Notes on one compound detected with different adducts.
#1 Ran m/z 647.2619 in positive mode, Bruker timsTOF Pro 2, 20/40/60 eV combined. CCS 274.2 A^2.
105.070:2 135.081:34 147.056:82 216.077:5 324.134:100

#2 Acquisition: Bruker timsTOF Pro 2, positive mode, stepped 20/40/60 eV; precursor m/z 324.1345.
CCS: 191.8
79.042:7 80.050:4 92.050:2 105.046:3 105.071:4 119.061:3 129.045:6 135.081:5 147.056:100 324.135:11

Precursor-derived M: 323.1273 from 647.2619 as [2M+H]+; 323.1272 from 324.1345 as [M+H]+.
Chemical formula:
C18H17N3O3
Annotate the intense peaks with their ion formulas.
from the [2M+H]+ precursor, 324.134 C18H18N3O3+; 216.077 C11H10N3O2+; 147.056 C8H7N2O+; 135.081 C9H11O+
Which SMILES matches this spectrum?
COc1ccccc1C(C)NC(=O)c1cc(-c2cccnc2)on1
